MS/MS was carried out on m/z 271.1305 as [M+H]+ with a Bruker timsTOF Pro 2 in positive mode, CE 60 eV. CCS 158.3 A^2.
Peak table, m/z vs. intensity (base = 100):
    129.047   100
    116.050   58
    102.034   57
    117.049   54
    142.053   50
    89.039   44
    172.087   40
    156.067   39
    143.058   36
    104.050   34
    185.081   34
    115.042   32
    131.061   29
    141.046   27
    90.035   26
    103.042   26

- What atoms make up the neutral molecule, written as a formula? C13H14N6O
- Exam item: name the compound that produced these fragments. 2-[methyl({3-methyl-[1,2,4]triazolo[3,4-a]phthalazin-6-yl})amino]acetamide
- Write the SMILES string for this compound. Cc1nnc2c3ccccc3c(N(C)CC(N)=O)nn12
